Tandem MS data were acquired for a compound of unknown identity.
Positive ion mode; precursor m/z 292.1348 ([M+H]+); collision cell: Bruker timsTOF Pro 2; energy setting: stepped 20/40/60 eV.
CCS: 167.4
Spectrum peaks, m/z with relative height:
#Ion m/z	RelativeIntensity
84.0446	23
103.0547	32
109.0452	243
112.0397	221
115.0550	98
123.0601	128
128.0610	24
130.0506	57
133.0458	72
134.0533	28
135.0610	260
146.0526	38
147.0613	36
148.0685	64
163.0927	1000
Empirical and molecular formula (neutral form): C16H18FNO3
Give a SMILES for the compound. C1(NC(=O)C2CC2C(=O)O)c2cccc(F)c2CCC1C
